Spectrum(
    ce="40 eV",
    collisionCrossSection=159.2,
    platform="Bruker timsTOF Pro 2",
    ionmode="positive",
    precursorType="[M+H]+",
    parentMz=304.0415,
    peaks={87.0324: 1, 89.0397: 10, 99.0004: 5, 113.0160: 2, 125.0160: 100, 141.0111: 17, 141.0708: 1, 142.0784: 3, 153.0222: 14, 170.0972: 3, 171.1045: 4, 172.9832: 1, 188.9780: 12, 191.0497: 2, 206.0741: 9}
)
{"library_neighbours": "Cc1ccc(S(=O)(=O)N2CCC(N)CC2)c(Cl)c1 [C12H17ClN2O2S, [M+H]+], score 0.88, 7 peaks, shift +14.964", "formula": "C12H14ClNO4S", "smiles": "O=S(=O)(c1ccc(C)cc1Cl)N1CCC(C(=O)O)C1"}
